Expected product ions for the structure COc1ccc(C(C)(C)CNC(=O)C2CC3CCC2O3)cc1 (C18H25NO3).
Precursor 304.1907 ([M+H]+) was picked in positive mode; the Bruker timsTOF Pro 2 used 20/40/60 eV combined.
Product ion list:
strong (>30%): 121.0658 [C8H9O+] 163.1127 [C11H15O+] 196.1342 [C11H18NO2+] 304.1917 [C18H26NO3+]
medium (5-30%): 77.0400 [C6H5+] 79.0557 [C6H7+] 81.0350 [C5H5O+] 81.0710 [C6H9+] 91.0555 [C7H7+] 97.0659 [C6H9O+] 125.0609 [C7H9O2+] 135.0811 [C9H11O+] 142.0870 [C7H12NO2+] 180.1390 [C11H18NO+] 206.1185 [C12H16NO2+]
weak (<5%): 109.0660 [C7H9O+]
CCS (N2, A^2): 173.5
